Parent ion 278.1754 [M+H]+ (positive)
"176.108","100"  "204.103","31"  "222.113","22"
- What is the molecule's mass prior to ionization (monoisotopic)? 277.1678
- Which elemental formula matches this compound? C16H23NO3
- What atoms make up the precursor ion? C16H24NO3+
- Output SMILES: CC(C)(C)OC(C(=O)N1CCC(O)C1)c1ccccc1
- Instrument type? Bruker timsTOF Pro 2
- Collision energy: 20 eV
- CCS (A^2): 269.1
